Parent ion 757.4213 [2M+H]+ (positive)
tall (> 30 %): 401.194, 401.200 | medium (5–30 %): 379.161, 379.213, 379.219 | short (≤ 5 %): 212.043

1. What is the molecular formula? C22H26N4O2
2. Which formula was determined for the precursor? C44H53N8O4+
3. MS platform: Bruker timsTOF Pro 2
4. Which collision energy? 40 eV
5. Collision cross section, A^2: 266.8
